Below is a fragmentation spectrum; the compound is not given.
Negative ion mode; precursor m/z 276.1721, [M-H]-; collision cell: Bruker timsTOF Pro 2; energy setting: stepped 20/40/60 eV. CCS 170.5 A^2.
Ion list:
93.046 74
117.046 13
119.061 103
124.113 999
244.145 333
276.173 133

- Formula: C15H23N3O2
- Translate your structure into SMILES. COCCN(C(=O)Nc1cccnc1)C1CCCC1C
- What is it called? 3-(2-methoxyethyl)-3-(2-methylcyclopentyl)-1-(pyridin-3-yl)urea
